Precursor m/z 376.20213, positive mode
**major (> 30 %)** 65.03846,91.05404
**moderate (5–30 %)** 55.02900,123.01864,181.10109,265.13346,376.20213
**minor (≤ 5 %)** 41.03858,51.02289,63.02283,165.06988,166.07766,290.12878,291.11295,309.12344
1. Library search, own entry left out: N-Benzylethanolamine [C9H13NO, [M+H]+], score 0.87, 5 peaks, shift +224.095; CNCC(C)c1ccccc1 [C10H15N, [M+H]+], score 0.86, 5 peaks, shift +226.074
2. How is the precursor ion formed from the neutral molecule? [M+H]+
3. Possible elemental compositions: C23H25N3O2 (+0.5 ppm), C10H24F3N9O3 (-1.5 ppm), C11H29N5O9 (-4.5 ppm), C10H30ClN9O2S (+4.5 ppm); 29 CHNOPSFCl formulas within 5 ppm
4. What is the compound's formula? C23H25N3O2
5. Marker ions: 91.05404 = benzyl/tropylium
6. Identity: 1-benzyl-3-(benzyloxy)-N-cyclopentyl-1H-pyrazole-4-carboxamide
7. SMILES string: c1cccc(Cn2cc(C(=O)NC3CCCC3)c(OCc3ccccc3)n2)c1
8. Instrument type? Orbitrap ID-X, MSn scans merged into one pseudo-MS2
9. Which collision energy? NCE 20/30/40/60 merged
